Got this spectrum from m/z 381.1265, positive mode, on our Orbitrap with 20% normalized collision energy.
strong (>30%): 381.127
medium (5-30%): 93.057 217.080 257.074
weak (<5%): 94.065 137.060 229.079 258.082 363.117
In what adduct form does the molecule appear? [M+H]+
Exact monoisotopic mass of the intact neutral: 380.1195
Give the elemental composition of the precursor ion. C21H21N2O3S+
Major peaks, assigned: 258.082 C14H14N2OS+; 257.074 C14H13N2OS+; 217.080 C12H13N2S+; 137.060 C8H9O2+; 94.065 C6H8N+; 93.057 C6H7N+
Give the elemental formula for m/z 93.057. C6H7N+
Seeing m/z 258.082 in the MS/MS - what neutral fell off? C7H7O2
Deduce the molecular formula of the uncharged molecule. C21H20N2O3S
RDBE: 13
Groups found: amide, methoxy, thioether, benzene ring, pyridine
Structure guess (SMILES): COc1ccc(OCC(=O)Nc2ccc(SCc3cccnc3)cc2)cc1
